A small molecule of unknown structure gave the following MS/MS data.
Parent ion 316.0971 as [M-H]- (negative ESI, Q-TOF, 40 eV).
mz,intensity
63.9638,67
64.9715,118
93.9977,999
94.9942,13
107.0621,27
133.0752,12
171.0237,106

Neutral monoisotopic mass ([M-H]-): 316.0971 + 1.0073 = 317.1044 Da
At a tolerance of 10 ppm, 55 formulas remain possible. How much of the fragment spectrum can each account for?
C10H21F2N3O2S2 +0.2 ppm, 90%
C12H19N3O5S -0.5 ppm, 100%
C11H22F2NO3PS +5.6 ppm, 99%
C10H24NO6PS -5.7 ppm, 99%
C11H24ClNO5S -6.3 ppm, 99%
Tied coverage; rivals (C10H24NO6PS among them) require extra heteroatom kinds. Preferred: C12H19N3O5S, -0.5 ppm, RDBE 5.
Formulas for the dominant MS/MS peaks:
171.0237 C6H7N2O2S-, loss of C6H11NO3
93.9977 CH4NO2S-, loss of C11H14N2O3
64.9715 HO2S-, loss of C12H17N3O3
63.9638 O2S-, loss of C12H18N3O3
Give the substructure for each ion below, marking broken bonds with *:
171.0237 *c1ccc(S(=O)(=O)NC)nc1
93.9977 *S(=O)(=O)NC
Candidate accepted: n1cc(C(=O)NC(C)C(OC)OC)ccc1S(=O)(=O)NC, C12H19N3O5S.
